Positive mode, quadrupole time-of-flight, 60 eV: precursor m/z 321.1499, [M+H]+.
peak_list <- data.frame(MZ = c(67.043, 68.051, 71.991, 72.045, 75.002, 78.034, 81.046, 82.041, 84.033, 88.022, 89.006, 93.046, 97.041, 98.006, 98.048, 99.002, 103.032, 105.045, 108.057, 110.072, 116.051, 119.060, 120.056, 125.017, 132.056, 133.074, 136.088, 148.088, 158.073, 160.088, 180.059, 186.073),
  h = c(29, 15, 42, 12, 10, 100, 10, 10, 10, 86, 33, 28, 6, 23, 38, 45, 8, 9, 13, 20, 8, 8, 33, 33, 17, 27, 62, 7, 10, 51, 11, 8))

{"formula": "C14H20N6OS", "smiles": "CCc1nsc(N2CC(OC)CC2c2nc(C3CC3)n[nH]2)n1"}
